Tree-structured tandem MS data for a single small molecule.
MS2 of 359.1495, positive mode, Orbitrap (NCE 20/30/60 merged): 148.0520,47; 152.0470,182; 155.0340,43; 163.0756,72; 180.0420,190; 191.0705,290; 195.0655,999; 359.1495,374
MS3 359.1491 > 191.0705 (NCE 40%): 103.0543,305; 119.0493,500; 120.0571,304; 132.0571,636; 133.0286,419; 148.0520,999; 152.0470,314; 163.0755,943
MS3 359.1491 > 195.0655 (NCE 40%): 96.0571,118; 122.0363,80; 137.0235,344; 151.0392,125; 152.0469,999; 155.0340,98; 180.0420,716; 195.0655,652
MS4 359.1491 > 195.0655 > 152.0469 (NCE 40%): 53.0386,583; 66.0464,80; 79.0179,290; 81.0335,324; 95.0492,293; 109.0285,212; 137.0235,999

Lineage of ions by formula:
C20H23O6+ -(C9H12O3)-> C11H11O3+
C20H23O6+ -(C10H12O2)-> C10H11O4+ -(C2H3O)-> C8H8O3+
{"adduct": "[M+H]+", "formula": "C20H22O6", "name": "3,4,2',4',6'-PENTAMETHOXYCHALCONE", "smiles": "COc1cc(OC)c(C(=O)C=Cc2ccc(OC)c(OC)c2)c(OC)c1"}
